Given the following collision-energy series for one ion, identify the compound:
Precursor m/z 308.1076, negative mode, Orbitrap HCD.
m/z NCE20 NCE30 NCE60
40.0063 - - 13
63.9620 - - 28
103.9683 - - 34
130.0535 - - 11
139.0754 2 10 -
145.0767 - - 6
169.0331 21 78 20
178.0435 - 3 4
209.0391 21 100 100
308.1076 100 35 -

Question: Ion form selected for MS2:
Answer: [M-H]-
Question: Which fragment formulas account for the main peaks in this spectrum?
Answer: 169.0331 C8H9O2S-; 63.9620 O2S-; 40.0063 CN2-
Question: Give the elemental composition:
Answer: C14H19N3O3S
Question: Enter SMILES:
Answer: O=S(=O)(Nc1nnc(C(C)(C)C)o1)c1ccccc1CC
